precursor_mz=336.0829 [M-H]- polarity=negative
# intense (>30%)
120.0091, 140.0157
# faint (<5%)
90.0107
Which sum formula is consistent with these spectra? C15H16FN3O3S. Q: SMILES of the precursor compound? CCc1nc(CCNC(=O)c2ccc([N+](=O)[O-])cc2F)sc1C. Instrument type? Bruker timsTOF Pro 2. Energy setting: 40 eV. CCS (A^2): 182.3.
